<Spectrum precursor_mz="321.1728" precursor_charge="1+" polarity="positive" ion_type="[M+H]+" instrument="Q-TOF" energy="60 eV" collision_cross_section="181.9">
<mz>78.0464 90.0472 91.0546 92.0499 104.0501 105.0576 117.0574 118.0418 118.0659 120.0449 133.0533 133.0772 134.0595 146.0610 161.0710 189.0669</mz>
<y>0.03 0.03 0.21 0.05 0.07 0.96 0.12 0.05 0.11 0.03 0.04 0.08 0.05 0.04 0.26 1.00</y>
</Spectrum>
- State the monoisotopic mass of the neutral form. 320.1649
- Major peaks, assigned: 189.0669 C10H9N2O2+, 161.0710 C9H9N2O+, 134.0595 C8H8NO+, 118.0659 C5H9FNO+, 104.0501 C4H7FNO+, 92.0499 C6H6N+
- So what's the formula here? C16H21FN4O2
- Sum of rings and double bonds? 8
- Structural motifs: amide; secondary amine; urea; benzene ring; pyrrolidine
- Give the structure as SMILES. CNCC1CC(F)CN1C(=O)c1ccc(N2CCNC2=O)cc1
